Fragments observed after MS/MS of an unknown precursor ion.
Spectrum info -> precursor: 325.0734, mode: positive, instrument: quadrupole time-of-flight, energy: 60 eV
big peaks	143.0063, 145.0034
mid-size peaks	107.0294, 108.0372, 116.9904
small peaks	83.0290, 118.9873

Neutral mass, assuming [M+H]+: 325.0734 - 1.0073 = 324.0661 Da.
Mass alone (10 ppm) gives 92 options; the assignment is C13H13ClF4N2O, error +2.7 ppm, RDBE 6.
Peak-by-peak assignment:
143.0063 C7H5ClF+, loss of C6H9F3N2O
108.0372 C7H5F+, loss of C6H9ClF3N2O
107.0294 C7H4F+, loss of C6H10ClF3N2O
Rough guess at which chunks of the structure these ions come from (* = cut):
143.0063 *Cc1ccc(Cl)cc1F
108.0372 *Cc1ccc(*)cc1F
107.0294 *Cc1ccc(*)cc1F
Hit: (3S,4S)-1-[(4-chloro-2-fluorophenyl)methyl]-4-(trifluoromethyl)pyrrolidine-3-carboxamide, C13H13ClF4N2O, NC(=O)C1CN(Cc2ccc(Cl)cc2F)CC1C(F)(F)F
